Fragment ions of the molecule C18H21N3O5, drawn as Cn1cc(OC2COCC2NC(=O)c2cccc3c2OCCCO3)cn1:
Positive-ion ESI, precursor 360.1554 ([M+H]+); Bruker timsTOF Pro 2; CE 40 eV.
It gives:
30-100% | 177.0558
5-30% | 136.0163 149.0241
0-5% | 107.0136 121.0657 246.1135
Ion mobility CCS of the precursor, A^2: 177.8
